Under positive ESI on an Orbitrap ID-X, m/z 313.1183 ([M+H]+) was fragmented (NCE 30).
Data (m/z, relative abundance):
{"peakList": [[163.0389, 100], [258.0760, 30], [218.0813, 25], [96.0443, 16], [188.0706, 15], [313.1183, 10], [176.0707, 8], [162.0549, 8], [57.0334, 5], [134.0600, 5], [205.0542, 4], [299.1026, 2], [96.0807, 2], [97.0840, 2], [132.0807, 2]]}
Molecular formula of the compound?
C17H16N2O4
Annotated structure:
c1(C(=O)OC)ccc(C(=O)N2CC(Oc3cccnc3)C2)cc1
